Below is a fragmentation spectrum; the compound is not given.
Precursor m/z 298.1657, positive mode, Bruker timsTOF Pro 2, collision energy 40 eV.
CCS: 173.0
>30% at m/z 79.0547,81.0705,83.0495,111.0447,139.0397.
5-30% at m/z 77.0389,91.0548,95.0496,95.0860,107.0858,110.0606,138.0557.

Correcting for [M+H]+, the parent compound comes out at 298.1657 - 1.0073 = 297.1584 Da.
Considering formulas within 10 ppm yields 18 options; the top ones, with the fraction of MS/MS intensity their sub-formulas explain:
C16H19N5O -1.8 ppm, 78%
C15H23NO5 +2.7 ppm, 100%
C13H20FN5O2 -5.7 ppm, 94%
C14H24N3O2P -7.4 ppm, 94%
C15H24ClN3O -8.0 ppm, 81%
We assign C15H23NO5, which fits the MS/MS peaks best (+2.7 ppm; RDBE = 5).
Key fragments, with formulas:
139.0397 C7H7O3+, loss of C8H17NO2
111.0447 C6H7O2+, loss of C9H17NO3
91.0548 C7H7+, loss of C8H17NO5
83.0495 C5H7O+, loss of C10H17NO4
81.0705 C6H9+, loss of C9H15NO5
79.0547 C6H7+, loss of C9H17NO5
77.0389 C6H5+, loss of C9H19NO5
Formula C15H23NO5 - structure O=C(NC1CCOC2(CCC2)C1)C1=CC(O)C(O)C(O)C1.
